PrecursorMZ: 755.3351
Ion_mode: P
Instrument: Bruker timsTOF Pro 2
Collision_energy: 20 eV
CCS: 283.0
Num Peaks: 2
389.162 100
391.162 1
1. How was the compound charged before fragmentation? [2M+Na]+
2. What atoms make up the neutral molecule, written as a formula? C17H26N4O3S
3. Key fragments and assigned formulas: 389.162 C17H26N4NaO3S+
